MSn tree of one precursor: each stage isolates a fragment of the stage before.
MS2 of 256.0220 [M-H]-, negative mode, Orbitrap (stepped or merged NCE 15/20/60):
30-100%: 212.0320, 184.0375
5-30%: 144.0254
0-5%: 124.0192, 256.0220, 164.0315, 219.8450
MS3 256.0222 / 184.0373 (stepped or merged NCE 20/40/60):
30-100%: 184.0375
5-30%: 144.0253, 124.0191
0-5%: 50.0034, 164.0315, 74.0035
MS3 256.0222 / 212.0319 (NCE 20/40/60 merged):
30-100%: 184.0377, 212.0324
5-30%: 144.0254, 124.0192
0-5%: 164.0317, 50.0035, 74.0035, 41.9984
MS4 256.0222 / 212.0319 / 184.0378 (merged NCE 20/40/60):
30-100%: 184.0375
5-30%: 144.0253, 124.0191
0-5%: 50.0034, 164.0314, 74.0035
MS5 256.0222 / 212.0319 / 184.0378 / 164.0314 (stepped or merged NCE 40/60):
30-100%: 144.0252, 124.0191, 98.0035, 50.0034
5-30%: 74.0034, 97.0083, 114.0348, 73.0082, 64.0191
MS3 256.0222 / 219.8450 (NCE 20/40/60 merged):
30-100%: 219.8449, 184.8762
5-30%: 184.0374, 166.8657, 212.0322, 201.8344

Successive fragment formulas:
C11H5F3NO3-, minus C2O3 gives C9H5F3N-
C11H5F3NO3-, minus CO2 gives C10H5F3NO-, minus CO gives C9H5F3N-, minus FH gives C9H4F2N-
Q: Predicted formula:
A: C11H6F3NO3
Q: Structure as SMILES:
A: O=C(O)c1ncoc1-c1cccc(C(F)(F)F)c1
